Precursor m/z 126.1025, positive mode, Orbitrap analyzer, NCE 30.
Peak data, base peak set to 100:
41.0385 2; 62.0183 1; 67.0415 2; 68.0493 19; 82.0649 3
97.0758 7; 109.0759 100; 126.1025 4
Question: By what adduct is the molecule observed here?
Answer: [M+H]+
Question: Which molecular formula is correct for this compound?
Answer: C6H11N3
Question: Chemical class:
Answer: Organic nitrogen compounds > Organonitrogen compounds > Amines
Question: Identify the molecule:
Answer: 1-Methylhistamine
Question: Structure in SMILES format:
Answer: Cn1cnc(CCN)c1
Question: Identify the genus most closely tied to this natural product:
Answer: Homo
